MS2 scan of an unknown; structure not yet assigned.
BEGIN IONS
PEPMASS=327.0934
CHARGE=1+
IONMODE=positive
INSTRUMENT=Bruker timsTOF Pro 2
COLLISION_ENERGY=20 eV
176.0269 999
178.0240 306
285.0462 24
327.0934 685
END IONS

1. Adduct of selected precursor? [M+H]+
2. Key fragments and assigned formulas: 176.0269 C10H7ClN+
3. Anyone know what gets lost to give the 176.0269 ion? C5H13NO2S
4. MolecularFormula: C15H19ClN2O2S
5. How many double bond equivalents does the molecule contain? 7
6. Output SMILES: CC(C)S(=O)(=O)CCNCc1ccc(Cl)c2cccnc12
